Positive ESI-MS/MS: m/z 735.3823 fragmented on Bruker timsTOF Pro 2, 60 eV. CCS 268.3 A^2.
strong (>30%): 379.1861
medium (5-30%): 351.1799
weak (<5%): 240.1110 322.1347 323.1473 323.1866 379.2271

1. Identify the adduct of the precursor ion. [2M+Na]+
2. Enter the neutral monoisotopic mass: 356.1961
3. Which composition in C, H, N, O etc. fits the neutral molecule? C18H24N6O2
4. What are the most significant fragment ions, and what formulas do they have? 379.1861 C18H24N6NaO2+; 240.1110 C12H15N3NaO+
5. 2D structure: CCn1nnc(C)c1C(=O)N1CC2CCCC2(c2nnc(C3CC3)o2)C1
